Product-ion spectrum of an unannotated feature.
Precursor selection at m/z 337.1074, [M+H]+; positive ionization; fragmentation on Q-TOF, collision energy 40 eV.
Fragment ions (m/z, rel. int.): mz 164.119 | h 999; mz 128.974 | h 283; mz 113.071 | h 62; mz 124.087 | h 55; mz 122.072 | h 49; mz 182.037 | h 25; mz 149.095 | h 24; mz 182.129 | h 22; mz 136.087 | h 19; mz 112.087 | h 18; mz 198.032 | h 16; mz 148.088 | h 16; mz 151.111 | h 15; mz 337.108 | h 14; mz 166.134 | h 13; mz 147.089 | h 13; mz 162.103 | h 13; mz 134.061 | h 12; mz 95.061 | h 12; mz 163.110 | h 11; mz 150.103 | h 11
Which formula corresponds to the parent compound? C15H17ClN4O3. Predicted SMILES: Cc1cc(N2CCCC(NC(=O)c3ccc(Cl)o3)C2=O)n(C)n1.
